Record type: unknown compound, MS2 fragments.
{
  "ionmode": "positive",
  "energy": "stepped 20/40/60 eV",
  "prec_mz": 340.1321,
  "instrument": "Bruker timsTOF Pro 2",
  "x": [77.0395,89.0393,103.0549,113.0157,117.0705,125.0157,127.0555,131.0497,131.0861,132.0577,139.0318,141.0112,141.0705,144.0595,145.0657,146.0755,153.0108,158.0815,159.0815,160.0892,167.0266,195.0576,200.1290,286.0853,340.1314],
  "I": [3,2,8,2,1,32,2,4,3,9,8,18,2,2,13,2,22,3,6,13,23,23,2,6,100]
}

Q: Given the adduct [M+H]+, what is the neutral mass? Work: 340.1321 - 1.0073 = 339.1248 Da.
Mass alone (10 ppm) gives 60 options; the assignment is C17H22ClNO4, error +3.2 ppm, RDBE 7.
Product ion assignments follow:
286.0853 C13H17ClNO4+, loss of C4H6
195.0576 C11H12ClO+, loss of C6H11NO3
167.0266 C9H8ClO+, loss of C8H15NO3
159.0815 C11H11O+, loss of C6H12ClNO3
153.0108 C8H6ClO+, loss of C9H17NO3
145.0657 C10H9O+, loss of C7H14ClNO3
141.0112 C7H6ClO+, loss of C10H17NO3
139.0318 C8H8Cl+, loss of C9H15NO4
125.0157 C7H6Cl+, loss of C10H17NO4; chlorobenzyl
Each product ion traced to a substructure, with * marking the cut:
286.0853 *Oc1ccc(Cl)cc1CN1CCC(O)(C(=O)O)CC1
195.0576 *Cc1cc(Cl)ccc1OCC1CC1
159.0815 *Cc1cc(*)ccc1OCC1CC1
153.0108 *COc1ccc(Cl)cc1C*
The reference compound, Clc1ccc(OCC2CC2)c(CN2CCC(O)(C(=O)O)CC2)c1, has the formula C17H22ClNO4.
